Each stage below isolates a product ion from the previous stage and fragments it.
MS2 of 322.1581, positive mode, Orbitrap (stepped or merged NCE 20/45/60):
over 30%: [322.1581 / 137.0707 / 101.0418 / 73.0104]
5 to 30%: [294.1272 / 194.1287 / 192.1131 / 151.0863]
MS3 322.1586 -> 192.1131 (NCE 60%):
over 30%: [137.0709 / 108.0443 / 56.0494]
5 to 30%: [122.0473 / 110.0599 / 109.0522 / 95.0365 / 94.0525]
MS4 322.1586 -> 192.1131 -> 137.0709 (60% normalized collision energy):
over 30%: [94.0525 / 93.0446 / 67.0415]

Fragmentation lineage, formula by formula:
C16H24N3O2S+ -(C6H10OS)-> C10H14N3O+ -(C3H5N)-> C7H9N2O+
{"adduct": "[M+H]+", "formula": "C16H23N3O2S", "smiles": "COc1cncc(N2CCN(C(=O)C3(SC)CCC3)CC2)c1"}
